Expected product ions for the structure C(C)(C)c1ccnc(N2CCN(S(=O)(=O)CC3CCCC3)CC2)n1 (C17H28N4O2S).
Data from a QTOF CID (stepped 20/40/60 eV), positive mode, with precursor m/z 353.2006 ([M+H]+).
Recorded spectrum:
353.201 100
138.103 53
164.119 25
207.161 6
123.080 6
150.103 5
149.095 5
162.103 3
83.086 3
122.072 2
136.087 2
205.145 2
148.087 2
